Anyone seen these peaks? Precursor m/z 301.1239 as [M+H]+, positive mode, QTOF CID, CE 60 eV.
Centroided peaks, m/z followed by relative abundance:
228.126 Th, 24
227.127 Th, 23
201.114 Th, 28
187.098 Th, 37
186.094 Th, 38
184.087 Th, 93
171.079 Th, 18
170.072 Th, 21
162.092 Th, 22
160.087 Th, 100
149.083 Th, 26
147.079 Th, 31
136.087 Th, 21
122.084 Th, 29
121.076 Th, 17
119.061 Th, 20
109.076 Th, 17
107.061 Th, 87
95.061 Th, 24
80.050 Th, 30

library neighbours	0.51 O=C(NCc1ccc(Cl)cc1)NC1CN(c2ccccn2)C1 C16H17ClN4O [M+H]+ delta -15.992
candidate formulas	C14H16N6S (+3.0 ppm), C8H18F2N6O2S (-4.6 ppm), C21H16O2 (+5.3 ppm), C11H22F2N2OS2 (+8.2 ppm); 42 CHNOPSFCl formulas within 10 ppm
formula	C14H16N6S
smiles	Cc1cc(C)n2nc(Sc3nc(C)nc(C)c3C)nc2n1
